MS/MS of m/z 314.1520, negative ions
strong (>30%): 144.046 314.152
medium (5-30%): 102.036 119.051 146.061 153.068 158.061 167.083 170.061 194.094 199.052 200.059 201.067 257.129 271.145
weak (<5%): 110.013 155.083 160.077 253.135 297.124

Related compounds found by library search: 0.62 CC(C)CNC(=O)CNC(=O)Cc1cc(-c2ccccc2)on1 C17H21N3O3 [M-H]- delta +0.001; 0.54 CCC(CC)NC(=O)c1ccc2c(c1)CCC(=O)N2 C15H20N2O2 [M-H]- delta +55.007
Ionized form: [M-H]-
Which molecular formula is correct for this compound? C17H21N3O3
MS2 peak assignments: 271.145 C16H19N2O2-, 257.129 C15H17N2O2-, 200.059 C11H8N2O2-, 194.094 C9H12N3O2-, 170.061 C11H8NO-, 158.061 C10H8NO-, 146.061 C9H8NO-, 144.046 C9H6NO-
Neutral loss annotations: CHNO (isocyanic acid) to 271.145
In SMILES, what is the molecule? CCC(C)C(NC(=O)Cc1cc(-c2ccccc2)on1)C(N)=O
Instrument: Bruker timsTOF Pro 2
Which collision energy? 20/40/60 eV combined
CCS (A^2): 179.9
